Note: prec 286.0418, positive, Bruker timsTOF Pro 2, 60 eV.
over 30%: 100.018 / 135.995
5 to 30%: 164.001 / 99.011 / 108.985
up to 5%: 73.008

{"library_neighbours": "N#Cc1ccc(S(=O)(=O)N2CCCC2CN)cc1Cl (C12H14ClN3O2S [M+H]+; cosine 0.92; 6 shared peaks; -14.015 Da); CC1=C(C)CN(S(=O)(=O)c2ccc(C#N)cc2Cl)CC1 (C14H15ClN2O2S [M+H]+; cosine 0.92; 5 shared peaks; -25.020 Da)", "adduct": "[M+H]+", "formula": "C11H12ClN3O2S", "fragments": "135.995 C7H3ClN+, 100.018 C7H2N+, 99.011 C7HN+", "smiles": "N#Cc1ccc(S(=O)(=O)N2CCC(N)C2)cc1Cl", "name": "4-{[(3R)-3-aminopyrrolidin-1-yl]sulfonyl}-2-chlorobenzonitrile"}
